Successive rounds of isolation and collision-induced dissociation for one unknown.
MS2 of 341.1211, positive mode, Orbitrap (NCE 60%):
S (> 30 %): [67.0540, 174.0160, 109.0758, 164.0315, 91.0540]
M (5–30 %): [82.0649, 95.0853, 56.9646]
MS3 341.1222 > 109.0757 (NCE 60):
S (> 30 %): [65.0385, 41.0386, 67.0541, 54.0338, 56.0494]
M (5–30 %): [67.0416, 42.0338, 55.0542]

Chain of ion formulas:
C15H16F3N4O2+ -(C9H7F3N2O2)-> C6H9N2+
- By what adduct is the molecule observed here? [M+H]+
- Elemental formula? C15H15F3N4O2
- Identify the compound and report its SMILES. Cc1nc(C2(NC(=O)c3ccc(C(F)(F)F)nc3)CCCC2)no1
